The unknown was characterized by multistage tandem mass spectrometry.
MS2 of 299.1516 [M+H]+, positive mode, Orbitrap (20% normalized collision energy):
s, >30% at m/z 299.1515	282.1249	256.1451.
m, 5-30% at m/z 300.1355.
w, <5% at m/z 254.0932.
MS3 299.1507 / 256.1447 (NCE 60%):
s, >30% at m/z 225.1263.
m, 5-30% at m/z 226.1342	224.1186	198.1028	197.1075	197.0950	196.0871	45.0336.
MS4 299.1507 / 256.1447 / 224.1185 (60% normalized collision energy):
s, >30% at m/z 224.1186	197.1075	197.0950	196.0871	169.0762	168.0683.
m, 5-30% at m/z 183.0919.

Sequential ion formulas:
C16H19N4O2+, minus CHNO gives C15H18N3O+, minus CH4O gives C14H14N3+
{"formula": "C16H18N4O2", "smiles": "COCc1cncc(-c2cnc3c(c2)CCCN3C(N)=O)c1"}
